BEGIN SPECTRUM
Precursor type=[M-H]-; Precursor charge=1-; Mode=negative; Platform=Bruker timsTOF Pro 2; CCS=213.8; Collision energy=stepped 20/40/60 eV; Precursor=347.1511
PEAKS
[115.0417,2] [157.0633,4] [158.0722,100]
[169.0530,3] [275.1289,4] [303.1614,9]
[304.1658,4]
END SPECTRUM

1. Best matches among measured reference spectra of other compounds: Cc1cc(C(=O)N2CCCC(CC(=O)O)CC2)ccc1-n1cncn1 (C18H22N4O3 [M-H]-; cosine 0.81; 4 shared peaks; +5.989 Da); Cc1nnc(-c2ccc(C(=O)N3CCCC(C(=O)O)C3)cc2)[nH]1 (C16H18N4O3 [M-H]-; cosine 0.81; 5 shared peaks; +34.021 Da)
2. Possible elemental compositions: C20H20N4O2 (-0.7 ppm), C15H28F4S2 (+4.4 ppm), C13H25N4O5P (+6.1 ppm); 57 CHNOPSFCl formulas within 10 ppm
3. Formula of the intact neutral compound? C20H20N4O2
4. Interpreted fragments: 303.1614 C19H19N4-, 275.1289 C17H15N4-, 158.0722 C9H8N3-
5. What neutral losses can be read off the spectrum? CO2 (carbon dioxide) to 303.1614
6. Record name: 2-(2-methylphenyl)-2-{3-phenyl-5H,6H,7H,8H-[1,2,4]triazolo[4,3-a]pyrazin-7-yl}acetic acid
7. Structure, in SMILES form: n12c(nnc1-c1ccccc1)CN(C(C(=O)O)c1ccccc1C)CC2
